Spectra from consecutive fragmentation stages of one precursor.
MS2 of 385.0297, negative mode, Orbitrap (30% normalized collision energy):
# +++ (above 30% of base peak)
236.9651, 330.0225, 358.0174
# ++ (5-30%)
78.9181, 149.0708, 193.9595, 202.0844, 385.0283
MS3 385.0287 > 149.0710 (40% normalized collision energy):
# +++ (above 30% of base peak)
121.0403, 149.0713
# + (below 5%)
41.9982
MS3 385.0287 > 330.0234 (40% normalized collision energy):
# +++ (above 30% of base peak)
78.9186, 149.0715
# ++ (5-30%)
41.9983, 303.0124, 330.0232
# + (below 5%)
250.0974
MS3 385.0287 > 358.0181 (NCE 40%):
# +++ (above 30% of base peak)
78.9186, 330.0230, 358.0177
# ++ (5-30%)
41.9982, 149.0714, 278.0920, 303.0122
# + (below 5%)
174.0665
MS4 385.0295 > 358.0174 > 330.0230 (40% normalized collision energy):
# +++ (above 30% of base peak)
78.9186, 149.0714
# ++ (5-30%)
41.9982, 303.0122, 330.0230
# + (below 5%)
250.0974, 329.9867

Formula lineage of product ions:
C17H14BrN4O2- -(C2HNO)-> C15H13BrN3O-
C17H14BrN4O2- -(CHN)-> C16H13BrN3O2- -(CO)-> C15H13BrN3O-
- Ion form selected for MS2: [M-H]-
- What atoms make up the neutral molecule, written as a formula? C17H15BrN4O2
- Any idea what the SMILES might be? O=C(Cn1c2c(c(=O)n3ncnc13)CCCC2)c1ccc(Br)cc1
- Name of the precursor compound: 4-[2-(4-bromophenyl)-2-oxoethyl]-5,6,7,8-tetrahydro[1,2,4]triazolo[5,1-b]quinazolin-9(4H)-one
